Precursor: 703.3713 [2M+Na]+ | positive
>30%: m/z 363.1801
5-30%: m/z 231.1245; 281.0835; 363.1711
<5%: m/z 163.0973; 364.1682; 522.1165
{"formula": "C19H24N4O2", "fragments": "363.1801 C19H24N4NaO2+; 231.1245 C12H15N4O+", "smiles": "O=C(NCCNC(=O)C1CCCCC1)c1cccc(-n2ccnc2)c1", "instrument": "Bruker timsTOF Pro 2", "collision_energy": "60 eV", "ccs": "265.2"}
